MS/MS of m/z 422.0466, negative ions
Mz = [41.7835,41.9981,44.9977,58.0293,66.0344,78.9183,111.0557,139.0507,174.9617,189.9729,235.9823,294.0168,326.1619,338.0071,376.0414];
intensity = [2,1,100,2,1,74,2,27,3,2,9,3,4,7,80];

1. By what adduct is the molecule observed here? [M+HCOO]-
2. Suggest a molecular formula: C15H16BrN5O2
3. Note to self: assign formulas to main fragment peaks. 376.0414 C15H15BrN5O2-, 235.9823 C9H7BrN3-, 139.0507 C6H7N2O2-, 78.9183 Br-
4. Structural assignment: CN1CCC(NC(=O)Nc2cnn(-c3ccccc3Br)c2)C1=O
5. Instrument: Orbitrap ID-X
6. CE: merged NCE 15/20/60
